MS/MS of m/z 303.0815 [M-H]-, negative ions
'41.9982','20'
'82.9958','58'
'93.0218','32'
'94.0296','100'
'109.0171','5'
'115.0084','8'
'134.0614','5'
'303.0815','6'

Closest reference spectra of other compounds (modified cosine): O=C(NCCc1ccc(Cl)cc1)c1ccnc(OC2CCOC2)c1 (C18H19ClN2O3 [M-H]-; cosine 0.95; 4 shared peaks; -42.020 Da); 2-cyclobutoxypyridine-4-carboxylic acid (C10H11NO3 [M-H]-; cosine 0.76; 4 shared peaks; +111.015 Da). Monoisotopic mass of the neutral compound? 304.0882. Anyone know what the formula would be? C15H16N2O3S. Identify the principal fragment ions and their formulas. 134.0614 C8H8NO-; 94.0296 C5H4NO-; 93.0218 C5H3NO-; 82.9958 C4H3S-; 41.9982 CNO-. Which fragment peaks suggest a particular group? 41.9982 = cyanate. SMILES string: O=C(NCc1cccs1)c1ccnc(OC2CCOC2)c1. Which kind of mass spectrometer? Orbitrap ID-X. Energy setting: 45% (normalized).
